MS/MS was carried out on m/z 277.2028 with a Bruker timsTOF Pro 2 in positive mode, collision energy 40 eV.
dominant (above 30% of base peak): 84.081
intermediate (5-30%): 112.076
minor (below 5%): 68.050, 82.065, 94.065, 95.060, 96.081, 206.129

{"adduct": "[M+H]+", "formula": "C15H24N4O", "fragments": "206.129 C11H16N3O+, 112.076 C6H10NO+, 94.065 C6H8N+, 84.081 C5H10N+, 82.065 C5H8N+", "smiles": "Cc1cnn(CC2CCCN2C(=O)CN(C)C2CC2)c1", "name": "2-[cyclopropyl(methyl)amino]-1-{2-[(4-methyl-1H-pyrazol-1-yl)methyl]pyrrolidin-1-yl}ethan-1-one"}
